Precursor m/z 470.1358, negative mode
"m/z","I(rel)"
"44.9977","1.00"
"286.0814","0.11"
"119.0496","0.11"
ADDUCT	[M+HCOO]-
FORMULA	C20H22F3N3O2S
PRECURSOR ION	C21H23F3N3O4S-
SMILES	O=S(=O)(CCc1ccccc1)N1CCC2CN(c3ccc(C(F)(F)F)cn3)CC21
INSTRUMENT	Orbitrap ID-X
COLLISION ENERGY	NCE 15/20/60 merged
